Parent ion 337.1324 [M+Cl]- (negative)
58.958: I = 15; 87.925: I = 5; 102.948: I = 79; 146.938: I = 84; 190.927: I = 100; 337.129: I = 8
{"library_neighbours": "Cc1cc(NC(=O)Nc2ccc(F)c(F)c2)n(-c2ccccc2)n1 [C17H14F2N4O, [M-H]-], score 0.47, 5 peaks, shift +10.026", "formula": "C17H22N2O3", "precursor_ion": "C17H22ClN2O3-", "instrument": "Orbitrap ID-X", "collision_energy": "stepped or merged NCE 15/20/60"}
